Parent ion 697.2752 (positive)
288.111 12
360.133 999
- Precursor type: [2M+Na]+
- What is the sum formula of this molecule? C19H19N3O3
- Annotated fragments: 360.133 C19H19N3NaO3+
- What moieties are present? ester, amide, benzene ring, pyridine, indole
- Compound: ethyl 3-[2-(7-methyl-1H-indol-3-yl)acetamido]pyridine-2-carboxylate
- Translate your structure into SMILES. CCOC(=O)c1ncccc1NC(=O)Cc1c[nH]c2c(C)cccc12
- Instrument: Bruker timsTOF Pro 2
- Energy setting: 40 eV
- CCS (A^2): 265.6
